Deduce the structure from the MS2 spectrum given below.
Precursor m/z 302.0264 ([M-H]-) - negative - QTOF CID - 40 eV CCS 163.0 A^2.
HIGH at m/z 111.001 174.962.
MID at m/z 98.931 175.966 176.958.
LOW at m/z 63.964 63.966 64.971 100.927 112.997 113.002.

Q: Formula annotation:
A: C12H14ClNO4S
Q: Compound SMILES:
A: c1ccc(Cl)c(S(=O)(=O)N2CCCCC2C(=O)O)c1
Q: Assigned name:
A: 1-(2-chlorobenzenesulfonyl)piperidine-2-carboxylic acid
